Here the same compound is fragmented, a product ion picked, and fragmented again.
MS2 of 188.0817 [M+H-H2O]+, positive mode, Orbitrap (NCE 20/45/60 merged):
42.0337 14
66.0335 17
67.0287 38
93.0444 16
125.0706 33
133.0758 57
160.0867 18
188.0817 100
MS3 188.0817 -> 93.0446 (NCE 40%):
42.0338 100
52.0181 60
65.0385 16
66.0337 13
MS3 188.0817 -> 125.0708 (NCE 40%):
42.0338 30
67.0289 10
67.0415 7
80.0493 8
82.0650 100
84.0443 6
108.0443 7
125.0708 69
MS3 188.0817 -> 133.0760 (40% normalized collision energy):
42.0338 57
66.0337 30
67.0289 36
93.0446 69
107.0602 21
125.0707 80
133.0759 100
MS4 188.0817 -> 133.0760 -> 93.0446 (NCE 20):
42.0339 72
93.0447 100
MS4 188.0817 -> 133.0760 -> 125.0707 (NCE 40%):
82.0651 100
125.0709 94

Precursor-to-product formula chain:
C10H10N3O+ -(C2HNO)-> C8H9N2+ -(C3H4)-> C5H5N2+
Formula: C10H11N3O2
Smiles: Cc1cc(C)n2nc(C)c(C(=O)O)c2n1
